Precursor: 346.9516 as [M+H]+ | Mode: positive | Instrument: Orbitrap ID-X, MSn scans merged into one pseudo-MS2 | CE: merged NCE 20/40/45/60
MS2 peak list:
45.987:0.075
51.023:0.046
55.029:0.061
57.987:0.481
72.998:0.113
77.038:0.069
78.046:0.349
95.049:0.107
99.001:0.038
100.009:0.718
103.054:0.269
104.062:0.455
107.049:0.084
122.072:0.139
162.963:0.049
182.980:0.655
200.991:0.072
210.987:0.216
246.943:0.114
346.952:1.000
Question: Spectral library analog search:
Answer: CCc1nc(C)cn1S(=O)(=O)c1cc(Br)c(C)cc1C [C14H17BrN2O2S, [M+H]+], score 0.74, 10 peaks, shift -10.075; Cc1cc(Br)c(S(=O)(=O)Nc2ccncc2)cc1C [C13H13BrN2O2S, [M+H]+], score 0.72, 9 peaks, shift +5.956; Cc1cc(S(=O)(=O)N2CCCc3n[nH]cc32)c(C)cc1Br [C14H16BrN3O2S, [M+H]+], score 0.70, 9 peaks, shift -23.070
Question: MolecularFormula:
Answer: C11H11BrN2O2S2
Question: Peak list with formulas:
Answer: 182.980 C8H8Br+; 104.062 C8H8+; 100.009 C3H4N2S+
Question: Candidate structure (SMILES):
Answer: Cc1cc(S(=O)(=O)Nc2nccs2)c(C)cc1Br
